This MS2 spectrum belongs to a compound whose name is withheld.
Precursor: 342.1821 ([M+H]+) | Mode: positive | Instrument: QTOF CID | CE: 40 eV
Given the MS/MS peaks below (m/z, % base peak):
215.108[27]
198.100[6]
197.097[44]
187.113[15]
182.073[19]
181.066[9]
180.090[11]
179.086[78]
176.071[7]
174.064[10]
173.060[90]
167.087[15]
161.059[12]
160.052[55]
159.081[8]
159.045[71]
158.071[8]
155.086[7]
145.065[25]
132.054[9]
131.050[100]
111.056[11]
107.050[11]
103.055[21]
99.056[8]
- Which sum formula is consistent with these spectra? C19H23N3O3
- Annotation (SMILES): CC1(C)CC2(CC2C(=O)NCCc2nc(C)no2)c2ccccc2O1
